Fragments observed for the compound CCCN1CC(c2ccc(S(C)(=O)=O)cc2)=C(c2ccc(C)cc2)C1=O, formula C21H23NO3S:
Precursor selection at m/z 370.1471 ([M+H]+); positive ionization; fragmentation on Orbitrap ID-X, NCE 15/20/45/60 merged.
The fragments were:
**Big peaks** 129.0570, 157.0519, 370.1464 [C21H24NO3S+]
**Mid-size peaks** 91.0539 [C7H7+], 107.0488 [C7H7O+], 119.0488, 145.0520, 146.0598, 173.0470, 174.0549, 191.0854 [C15H11+], 205.1009 [C16H13+], 206.1089 [C16H14+], 236.0374 [C11H10NO3S+], 264.0624, 278.0841 [C14H16NO3S+]
